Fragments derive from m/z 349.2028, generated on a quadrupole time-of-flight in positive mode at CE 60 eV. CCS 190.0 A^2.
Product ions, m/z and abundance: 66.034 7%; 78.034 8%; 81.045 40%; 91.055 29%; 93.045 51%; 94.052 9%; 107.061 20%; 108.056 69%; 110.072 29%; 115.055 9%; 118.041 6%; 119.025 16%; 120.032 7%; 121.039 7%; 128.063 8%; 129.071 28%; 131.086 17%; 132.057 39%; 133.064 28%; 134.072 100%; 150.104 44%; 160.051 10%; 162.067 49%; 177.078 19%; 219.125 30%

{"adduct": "[M+H]+", "formula": "C21H24N4O", "smiles": "CCCN(C(=O)c1ccc2nnc(C)n2c1)C1CCc2ccccc2C1"}
